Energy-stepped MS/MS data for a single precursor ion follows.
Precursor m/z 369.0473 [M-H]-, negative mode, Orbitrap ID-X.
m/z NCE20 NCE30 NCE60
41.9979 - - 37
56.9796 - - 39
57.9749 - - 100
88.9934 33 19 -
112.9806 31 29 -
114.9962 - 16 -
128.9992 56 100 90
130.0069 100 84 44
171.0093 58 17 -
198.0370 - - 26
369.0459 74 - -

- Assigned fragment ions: 171.0093 C5H5N3O2S-, 130.0069 C3H4N3OS-, 114.9962 C3H3N2OS-, 112.9806 C3HN2OS-, 41.9979 CNO-
- Neutral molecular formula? C17H14N4O2S2
- Assigned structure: NC(=O)CSc1nnc(CN2c3ccccc3Sc3ccccc32)o1
